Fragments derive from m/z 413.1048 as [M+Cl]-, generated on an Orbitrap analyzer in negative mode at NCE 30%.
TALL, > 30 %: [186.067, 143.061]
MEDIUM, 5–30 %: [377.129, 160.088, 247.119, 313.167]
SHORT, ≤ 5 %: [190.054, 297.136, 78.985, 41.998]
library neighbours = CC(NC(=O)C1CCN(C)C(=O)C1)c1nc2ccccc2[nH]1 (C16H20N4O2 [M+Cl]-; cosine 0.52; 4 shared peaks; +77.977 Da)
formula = C17H22N4O4S
fragments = 377.129 C17H21N4O4S-, 313.167 C17H21N4O2-, 247.119 C12H15N4O2-, 190.054 C7H12NO3S-, 186.067 C10H8N3O-, 160.088 C9H10N3-
neutral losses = ClH (hydrogen chloride) to 377.129
groups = sulfone, urea, benzene ring, morpholine, imidazole
smiles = CC(NC(=O)N1CCOC2(CCS(=O)(=O)C2)C1)c1nc2ccccc2[nH]1
